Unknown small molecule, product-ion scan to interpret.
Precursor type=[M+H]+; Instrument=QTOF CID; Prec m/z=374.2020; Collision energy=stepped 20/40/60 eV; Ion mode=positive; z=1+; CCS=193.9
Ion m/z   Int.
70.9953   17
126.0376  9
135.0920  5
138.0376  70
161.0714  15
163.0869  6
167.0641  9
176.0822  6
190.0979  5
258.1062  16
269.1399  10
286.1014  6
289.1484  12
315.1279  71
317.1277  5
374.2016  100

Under [M+H]+, neutral M equals 374.2020 - 1.0073 = 373.1947 Da.
52 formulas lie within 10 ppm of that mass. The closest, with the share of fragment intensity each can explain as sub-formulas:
C16H28FN5O2S -0.1 ppm, 55%
C19H27N5OS +2.9 ppm, 98%
C18H31NO5S +6.5 ppm, 72%
Note: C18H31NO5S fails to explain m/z 161.0714, but C19H27N5OS accounts for it as C9H9N2O+.
C19H27N5OS was retained as the molecular formula: +2.9 ppm, RDBE 9, best fragment agreement.
Given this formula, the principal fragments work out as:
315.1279 C16H19N4OS+, loss of C3H9N
289.1484 C15H21N4S+, loss of C4H7NO
286.1014 C15H16N3OS+, loss of C4H12N2
258.1062 C14H16N3S+, loss of C5H12N2O
167.0641 C8H11N2S+, loss of C11H17N3O
163.0869 C9H11N2O+, loss of C10H17N3S
161.0714 C9H9N2O+, loss of C10H19N3S
138.0376 C7H8NS+, loss of C12H20N4O
126.0376 C6H8NS+, loss of C13H20N4O
Formula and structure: C19H27N5OS; CC(C)NC(=O)c1cnn2c1CC(CNCc1csc(C3CC3)n1)CC2
